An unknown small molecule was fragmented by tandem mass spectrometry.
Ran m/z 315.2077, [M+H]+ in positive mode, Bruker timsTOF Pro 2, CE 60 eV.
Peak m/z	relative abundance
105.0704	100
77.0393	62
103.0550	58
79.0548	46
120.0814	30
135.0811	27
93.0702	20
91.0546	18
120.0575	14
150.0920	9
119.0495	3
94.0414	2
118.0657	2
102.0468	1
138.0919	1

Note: [M+H]+ assumed; M = 315.2077 - 1.0073 = 314.2004 Da.
19 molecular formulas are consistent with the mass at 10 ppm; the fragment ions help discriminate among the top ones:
C12H26N8S +1.0 ppm, 86%
C19H26N2O2 +3.2 ppm, 100%
C12H23FN8O +8.1 ppm, 100%
Equal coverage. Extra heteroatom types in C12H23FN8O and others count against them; C19H26N2O2 stands (+3.2 ppm, RDBE 8).
Main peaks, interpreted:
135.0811 C9H11O+, loss of C10H16N2O
120.0814 C8H10N+, loss of C11H17NO2
105.0704 C8H9+, loss of C11H18N2O2
103.0550 C8H7+, loss of C11H20N2O2
93.0702 C7H9+, loss of C12H18N2O2
79.0548 C6H7+, loss of C13H20N2O2
77.0393 C6H5+, loss of C13H22N2O2; phenyl
Fragment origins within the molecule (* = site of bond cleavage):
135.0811 *C(C)c1ccccc1OC
120.0814 *Cc1ncc(C)c(*)c1C
105.0704 *c1ccccc1C(*)C
103.0550 *c1ccccc1C(*)C
The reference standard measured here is [(4-methoxy-3,5-dimethylpyridin-2-yl)methyl][1-(2-methoxyphenyl)ethyl]methylamine, C19H26N2O2, COc1ccccc1C(C)N(C)Cc1ncc(C)c(OC)c1C.
